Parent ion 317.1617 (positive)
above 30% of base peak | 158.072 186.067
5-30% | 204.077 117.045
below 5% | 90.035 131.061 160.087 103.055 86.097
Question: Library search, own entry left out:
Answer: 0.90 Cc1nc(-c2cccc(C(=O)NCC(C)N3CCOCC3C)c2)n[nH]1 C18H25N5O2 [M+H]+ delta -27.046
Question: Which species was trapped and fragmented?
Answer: [M+H]+
Question: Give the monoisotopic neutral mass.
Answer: 316.1535
Question: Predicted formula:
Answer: C16H20N4O3
Question: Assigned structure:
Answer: Cc1nc(-c2cccc(C(=O)OC(C)C(=O)NC(C)C)c2)n[nH]1
Question: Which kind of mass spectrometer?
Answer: Bruker timsTOF Pro 2
Question: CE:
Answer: 40 eV
Question: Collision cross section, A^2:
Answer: 179.5
